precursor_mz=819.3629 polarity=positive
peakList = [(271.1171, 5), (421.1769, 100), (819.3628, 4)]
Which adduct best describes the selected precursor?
[2M+Na]+
MONOISOTOPIC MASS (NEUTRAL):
398.1867
Suggest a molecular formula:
C20H23FN6O2
Instrument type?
Bruker timsTOF Pro 2
Collision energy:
stepped 20/40/60 eV
CCS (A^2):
278.3
